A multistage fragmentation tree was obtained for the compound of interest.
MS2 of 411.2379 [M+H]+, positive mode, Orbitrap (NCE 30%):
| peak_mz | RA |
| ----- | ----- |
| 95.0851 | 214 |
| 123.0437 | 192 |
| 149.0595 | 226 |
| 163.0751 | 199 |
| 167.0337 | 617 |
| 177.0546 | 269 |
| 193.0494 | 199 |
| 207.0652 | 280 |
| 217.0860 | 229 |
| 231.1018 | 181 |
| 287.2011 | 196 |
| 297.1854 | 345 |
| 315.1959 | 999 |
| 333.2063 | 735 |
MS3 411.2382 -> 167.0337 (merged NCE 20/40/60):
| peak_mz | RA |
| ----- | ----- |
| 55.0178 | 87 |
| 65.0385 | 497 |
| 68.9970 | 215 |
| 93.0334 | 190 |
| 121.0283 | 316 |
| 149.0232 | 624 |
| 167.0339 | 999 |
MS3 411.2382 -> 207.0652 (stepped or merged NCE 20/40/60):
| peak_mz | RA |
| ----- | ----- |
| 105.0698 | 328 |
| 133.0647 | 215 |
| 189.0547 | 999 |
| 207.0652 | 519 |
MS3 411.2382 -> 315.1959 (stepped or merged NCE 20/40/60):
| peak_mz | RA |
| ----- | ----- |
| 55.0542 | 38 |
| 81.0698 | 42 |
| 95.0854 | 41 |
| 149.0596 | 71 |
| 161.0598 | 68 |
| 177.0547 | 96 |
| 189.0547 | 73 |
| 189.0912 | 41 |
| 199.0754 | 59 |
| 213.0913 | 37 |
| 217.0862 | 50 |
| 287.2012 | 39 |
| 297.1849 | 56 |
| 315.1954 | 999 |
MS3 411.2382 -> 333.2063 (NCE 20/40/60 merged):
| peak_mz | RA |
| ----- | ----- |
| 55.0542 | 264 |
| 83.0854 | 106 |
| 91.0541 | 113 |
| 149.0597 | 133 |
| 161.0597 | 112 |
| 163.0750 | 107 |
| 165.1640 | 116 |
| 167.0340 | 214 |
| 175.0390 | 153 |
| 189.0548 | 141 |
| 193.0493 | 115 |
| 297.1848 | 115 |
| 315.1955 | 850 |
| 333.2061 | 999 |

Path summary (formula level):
C22H35O7+ -(C14H28O3)-> C8H7O4+
C22H35O7+ -(C11H24O3)-> C11H11O4+
C22H35O7+ -(C2H8O4)-> C20H27O3+
C22H35O7+ -(C2H6O3)-> C20H29O4+
1. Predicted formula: C22H34O7
2. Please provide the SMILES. CC(=O)OC(CCCCCCCCCC(C)O)Cc1cc(O)cc(O)c1C(=O)O
3. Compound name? 2-[(2R,12S)-2-acetyloxy-12-hydroxytridecyl]-4,6-dihydroxybenzoic acid
4. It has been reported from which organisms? Ononis viscosa
